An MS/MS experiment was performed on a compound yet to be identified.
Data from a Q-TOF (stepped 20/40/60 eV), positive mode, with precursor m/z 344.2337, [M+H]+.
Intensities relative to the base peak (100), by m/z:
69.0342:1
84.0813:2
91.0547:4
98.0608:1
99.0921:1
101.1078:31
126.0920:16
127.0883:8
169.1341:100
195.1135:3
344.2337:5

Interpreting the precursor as [M+H]+ gives M = 344.2337 - 1.0073, i.e. 343.2264 Da.
Note: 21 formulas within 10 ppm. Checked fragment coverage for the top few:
C20H29N3O2 +1.3 ppm, 95%
C17H30FN3O3 -2.0 ppm, 95%
C17H33N3O2S -8.5 ppm, 95%
Candidate C20H29N3O2 preferred (+1.3 ppm, RDBE 8); candidates such as C17H30FN3O3 achieve the same coverage only with more heteroatom kinds.
Main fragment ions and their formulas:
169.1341 C9H17N2O+, loss of C11H13NO
127.0883 C6H11N2O+, loss of C14H19NO
126.0920 C7H12NO+, loss of C13H18N2O
101.1078 C5H13N2+, loss of C15H17NO2
91.0547 C7H7+, loss of C13H23N3O2; benzyl/tropylium
Which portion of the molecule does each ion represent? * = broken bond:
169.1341 *N1CCCN(C(=O)C2CC2)CC1
101.1078 *N1CCCN(*)CC1
91.0547 *Cc1ccccc1
Taken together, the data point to O=C(C1CC1)N1CCCN(C(=O)NC(CC)Cc2ccccc2)CC1 (C20H29N3O2).
